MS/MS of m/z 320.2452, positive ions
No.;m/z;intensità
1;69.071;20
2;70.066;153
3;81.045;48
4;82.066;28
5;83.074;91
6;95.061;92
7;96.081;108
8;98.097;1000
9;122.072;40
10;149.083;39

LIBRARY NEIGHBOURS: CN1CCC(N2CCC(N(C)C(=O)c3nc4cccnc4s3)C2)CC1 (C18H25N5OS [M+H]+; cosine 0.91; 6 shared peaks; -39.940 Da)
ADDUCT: [M+H]+
NEUTRAL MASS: 319.2372
FORMULA: C17H29N5O
SMILES: CNc1nc(C)cc(C(=O)N(CC(C)C)C2CCN(C)CC2)n1
INSTRUMENT: Bruker timsTOF Pro 2
COLLISION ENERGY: 60 eV
CCS: 181.8
